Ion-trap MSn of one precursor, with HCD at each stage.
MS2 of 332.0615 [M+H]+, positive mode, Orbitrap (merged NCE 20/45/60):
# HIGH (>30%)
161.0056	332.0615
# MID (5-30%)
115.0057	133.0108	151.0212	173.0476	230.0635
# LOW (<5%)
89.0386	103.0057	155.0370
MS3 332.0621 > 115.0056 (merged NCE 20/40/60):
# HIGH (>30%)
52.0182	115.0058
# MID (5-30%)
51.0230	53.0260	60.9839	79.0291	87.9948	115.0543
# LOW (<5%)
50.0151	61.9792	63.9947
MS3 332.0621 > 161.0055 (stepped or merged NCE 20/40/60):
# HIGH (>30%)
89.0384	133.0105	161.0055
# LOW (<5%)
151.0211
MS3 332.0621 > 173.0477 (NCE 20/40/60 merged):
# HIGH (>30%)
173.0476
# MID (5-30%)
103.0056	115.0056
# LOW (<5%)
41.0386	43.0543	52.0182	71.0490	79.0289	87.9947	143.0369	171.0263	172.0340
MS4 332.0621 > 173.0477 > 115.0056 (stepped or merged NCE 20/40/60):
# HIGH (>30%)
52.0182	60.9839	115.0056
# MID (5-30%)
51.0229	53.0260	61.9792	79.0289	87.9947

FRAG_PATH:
C16H15ClN3OS+ -(C12H11NOS)-> C4H4ClN2+
C16H15ClN3OS+ -(C7H10ClN3)-> C9H5OS+
Q: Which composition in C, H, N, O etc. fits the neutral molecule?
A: C16H14ClN3OS
Q: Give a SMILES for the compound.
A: O=C(c1cc2ccccc2s1)N1CC(Cn2cc(Cl)cn2)C1
Q: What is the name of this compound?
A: 1-{[1-(1-benzothiophene-2-carbonyl)azetidin-3-yl]methyl}-4-chloro-1H-pyrazole
